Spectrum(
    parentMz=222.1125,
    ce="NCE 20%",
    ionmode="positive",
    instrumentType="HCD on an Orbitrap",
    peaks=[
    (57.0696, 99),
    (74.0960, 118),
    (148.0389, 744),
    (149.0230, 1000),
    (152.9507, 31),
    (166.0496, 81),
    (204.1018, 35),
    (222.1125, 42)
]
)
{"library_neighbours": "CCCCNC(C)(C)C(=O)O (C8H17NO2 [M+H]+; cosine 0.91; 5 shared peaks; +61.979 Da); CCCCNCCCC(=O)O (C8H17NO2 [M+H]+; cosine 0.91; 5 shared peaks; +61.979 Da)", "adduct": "[M+H]+", "formula": "C12H15NO3", "fragments": "204.1018 C12H14NO2+, 166.0496 C8H8NO3+, 149.0230 C8H5O3+, 148.0389 C8H6NO2+, 74.0960 C4H12N+, 57.0696 C4H9+", "groups": "carboxylic acid, amide, benzene ring", "smiles": "CC(C)(C)NC(=O)c1ccccc1C(=O)O"}
